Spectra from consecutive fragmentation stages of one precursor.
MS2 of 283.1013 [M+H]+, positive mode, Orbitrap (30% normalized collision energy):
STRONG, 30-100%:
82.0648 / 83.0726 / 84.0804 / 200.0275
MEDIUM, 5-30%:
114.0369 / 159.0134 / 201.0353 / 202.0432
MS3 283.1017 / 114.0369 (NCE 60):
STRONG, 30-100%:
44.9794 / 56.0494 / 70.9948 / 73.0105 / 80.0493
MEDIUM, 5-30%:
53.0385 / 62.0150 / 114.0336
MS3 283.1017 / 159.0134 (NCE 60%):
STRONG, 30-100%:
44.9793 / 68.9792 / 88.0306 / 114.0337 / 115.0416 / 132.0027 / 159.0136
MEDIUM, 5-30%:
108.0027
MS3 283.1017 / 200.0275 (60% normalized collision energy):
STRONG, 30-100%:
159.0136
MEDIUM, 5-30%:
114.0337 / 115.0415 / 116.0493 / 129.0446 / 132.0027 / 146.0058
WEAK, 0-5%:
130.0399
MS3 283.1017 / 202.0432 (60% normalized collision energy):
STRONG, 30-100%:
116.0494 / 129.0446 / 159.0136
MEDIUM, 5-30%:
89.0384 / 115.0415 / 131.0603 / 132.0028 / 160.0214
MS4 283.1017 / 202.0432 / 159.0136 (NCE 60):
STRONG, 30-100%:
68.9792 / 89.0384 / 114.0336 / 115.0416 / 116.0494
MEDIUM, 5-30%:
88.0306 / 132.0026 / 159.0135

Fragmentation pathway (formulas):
C15H15N4S+, minus C6H10N3 gives C9H5NS+
C15H15N4S+, minus C5H9N gives C10H6N3S+
C15H15N4S+, minus C5H7N gives C10H8N3S+, minus CH3N2 gives C9H5NS+
Question: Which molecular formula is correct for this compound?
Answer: C15H14N4S
Question: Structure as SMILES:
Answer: N#Cc1ccc(-c2csc(NN=C3CCCC3)n2)cc1
Question: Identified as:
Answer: Remodelin
